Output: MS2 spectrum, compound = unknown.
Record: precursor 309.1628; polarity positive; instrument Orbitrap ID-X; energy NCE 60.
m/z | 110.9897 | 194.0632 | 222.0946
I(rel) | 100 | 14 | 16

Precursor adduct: [M+H]+. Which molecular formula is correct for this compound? C16H24N2O2S. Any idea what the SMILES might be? O=C(c1ccsc1)N1CCCCC1CCN1CCOCC1. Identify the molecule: 4-{2-[1-(THIOPHENE-3-CARBONYL)PIPERIDIN-2-YL]ETHYL}MORPHOLINE.
